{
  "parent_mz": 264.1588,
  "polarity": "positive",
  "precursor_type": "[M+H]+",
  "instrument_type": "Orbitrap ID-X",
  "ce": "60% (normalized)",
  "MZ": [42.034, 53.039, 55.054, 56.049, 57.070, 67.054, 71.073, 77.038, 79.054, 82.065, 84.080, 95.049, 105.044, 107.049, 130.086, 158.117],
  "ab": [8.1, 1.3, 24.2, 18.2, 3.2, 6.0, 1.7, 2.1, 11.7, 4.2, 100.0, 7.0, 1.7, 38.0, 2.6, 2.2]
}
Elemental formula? C15H21NO3
Inferred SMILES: CCOC(=O)CN1Cc2ccccc2OC(C)(C)C1
